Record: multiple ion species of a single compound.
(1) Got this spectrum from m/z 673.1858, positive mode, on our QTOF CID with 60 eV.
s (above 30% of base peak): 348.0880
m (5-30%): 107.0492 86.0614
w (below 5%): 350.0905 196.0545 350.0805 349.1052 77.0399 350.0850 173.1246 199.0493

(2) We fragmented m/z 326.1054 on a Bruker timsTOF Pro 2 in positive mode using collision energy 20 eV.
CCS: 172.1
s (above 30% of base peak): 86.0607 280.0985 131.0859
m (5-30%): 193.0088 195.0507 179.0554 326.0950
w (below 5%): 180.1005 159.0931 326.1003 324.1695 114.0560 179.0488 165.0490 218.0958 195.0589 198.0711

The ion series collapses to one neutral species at 325.0983 from 673.1858 as [2M+Na]+, 325.0981 from 326.1054 as [M+H]+.
- What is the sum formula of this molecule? C15H19NO5S
- Major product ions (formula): from the [M+H]+ precursor, 280.0985 C14H18NO3S+, 131.0859 C10H11+, 114.0560 C5H8NO2+, 86.0607 C4H8NO+
- Canonical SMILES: O=S(=O)(NC1(C(=O)O)CCOC1)c1ccc2c(c1)CCCC2
- Compound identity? 3-(5,6,7,8-tetrahydronaphthalene-2-sulfonamido)oxolane-3-carboxylic acid
